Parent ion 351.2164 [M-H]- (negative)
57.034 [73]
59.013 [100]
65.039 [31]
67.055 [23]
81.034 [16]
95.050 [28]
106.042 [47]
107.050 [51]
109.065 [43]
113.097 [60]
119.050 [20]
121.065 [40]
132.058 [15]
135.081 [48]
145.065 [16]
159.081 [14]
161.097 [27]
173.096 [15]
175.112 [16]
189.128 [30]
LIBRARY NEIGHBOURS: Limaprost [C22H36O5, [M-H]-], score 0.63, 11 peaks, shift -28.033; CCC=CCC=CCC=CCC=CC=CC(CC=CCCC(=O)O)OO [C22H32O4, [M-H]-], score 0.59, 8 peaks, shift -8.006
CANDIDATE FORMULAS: C15H33ClN4O3 (-1.3 ppm), C24H32S (+3.4 ppm), C20H32O5 (-3.7 ppm), C14H30F2N6S (+4.6 ppm); 12 CHNOPSFCl formulas within 5 ppm
FORMULA: C20H32O5
DIAGNOSTIC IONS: 59.013 = acetate or sugar cross-ring ion
RDBE: 5
CLASS: Lipids and lipid-like molecules > Fatty Acyls > Eicosanoids
NAME: Prostaglandin E2
SMILES: CCCCCC(O)C=CC1C(O)CC(=O)C1CC=CCCCC(=O)O
INSTRUMENT: Orbitrap ID-X
COLLISION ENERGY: 60% (normalized)
